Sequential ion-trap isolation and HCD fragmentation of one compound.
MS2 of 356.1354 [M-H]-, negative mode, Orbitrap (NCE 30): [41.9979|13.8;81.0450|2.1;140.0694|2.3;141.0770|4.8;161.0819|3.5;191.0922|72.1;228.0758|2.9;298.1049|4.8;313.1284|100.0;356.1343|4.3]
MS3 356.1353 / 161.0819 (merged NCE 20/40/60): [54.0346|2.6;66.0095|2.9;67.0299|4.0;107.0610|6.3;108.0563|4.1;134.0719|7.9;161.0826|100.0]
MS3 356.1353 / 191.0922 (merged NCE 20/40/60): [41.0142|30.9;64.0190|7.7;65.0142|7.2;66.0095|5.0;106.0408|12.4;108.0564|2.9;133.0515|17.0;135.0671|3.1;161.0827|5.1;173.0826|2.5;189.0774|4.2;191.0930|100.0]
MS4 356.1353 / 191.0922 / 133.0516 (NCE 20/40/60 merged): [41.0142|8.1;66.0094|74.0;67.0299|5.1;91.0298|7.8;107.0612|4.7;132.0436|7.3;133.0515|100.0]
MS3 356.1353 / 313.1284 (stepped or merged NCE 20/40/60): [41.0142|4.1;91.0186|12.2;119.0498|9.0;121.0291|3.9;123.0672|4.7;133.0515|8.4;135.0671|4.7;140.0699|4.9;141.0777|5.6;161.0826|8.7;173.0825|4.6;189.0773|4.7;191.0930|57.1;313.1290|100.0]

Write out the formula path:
C17H18N5O4-, minus CHNO gives C16H17N4O3-
- Chemical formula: C17H19N5O4
- Enter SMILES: CC1=C(C(N)=O)C(c2ccc3c(c2)OCO3)n2nc(CCCO)nc2N1
